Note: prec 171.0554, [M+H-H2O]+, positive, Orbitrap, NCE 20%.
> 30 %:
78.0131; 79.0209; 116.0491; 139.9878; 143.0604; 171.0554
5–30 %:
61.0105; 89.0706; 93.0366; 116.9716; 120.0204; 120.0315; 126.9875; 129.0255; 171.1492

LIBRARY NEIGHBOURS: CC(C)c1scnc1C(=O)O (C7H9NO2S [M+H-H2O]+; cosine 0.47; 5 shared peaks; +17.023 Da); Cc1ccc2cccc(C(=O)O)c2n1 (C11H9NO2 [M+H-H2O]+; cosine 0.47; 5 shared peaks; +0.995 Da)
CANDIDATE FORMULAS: C10H8N2O2 (+0.6 ppm), C7H12ClF3 (+3.9 ppm), C5H11F3N2S (-4.3 ppm)
FORMULA: C10H8N2O2
FRAGMENTS: 143.0604 C9H7N2+
CLASS: Azoles
GROUPS: carboxylic acid, benzene ring, imidazole
SMILES: c1cccc(-c2ncc(C(=O)O)[nH]2)c1
NAME: 2-phenyl-1H-imidazole-4-carboxylic acid
